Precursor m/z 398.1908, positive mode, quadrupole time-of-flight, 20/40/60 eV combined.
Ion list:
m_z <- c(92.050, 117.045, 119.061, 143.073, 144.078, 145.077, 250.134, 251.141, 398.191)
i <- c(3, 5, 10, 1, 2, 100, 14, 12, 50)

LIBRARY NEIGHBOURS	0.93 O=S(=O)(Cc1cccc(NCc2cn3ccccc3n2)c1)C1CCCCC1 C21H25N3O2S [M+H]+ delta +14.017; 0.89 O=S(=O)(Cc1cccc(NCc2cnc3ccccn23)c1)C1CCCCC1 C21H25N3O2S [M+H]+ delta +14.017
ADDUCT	[M+H]+
FORMULA	C22H27N3O2S
SMILES	c1c(CS(=O)(=O)C2CCCCC2)cccc1NCc1cn2c(C)cccc2n1
NAME	3-[(cyclohexanesulfonyl)methyl]-N-({5-methylimidazo[1,2-a]pyridin-2-yl}methyl)aniline
